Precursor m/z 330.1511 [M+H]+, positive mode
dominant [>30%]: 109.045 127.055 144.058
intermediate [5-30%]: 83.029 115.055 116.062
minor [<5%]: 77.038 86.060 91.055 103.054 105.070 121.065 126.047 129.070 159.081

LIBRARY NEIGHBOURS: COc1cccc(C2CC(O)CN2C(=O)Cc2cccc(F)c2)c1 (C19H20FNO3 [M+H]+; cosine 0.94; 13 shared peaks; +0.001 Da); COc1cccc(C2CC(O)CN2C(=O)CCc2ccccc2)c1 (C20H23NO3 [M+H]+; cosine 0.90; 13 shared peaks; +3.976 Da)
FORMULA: C19H20FNO3
SMILES: COc1cccc(C2CC(O)CN2C(=O)Cc2ccccc2F)c1
INSTRUMENT: Bruker timsTOF Pro 2
COLLISION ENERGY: 60 eV
CCS: 175.0
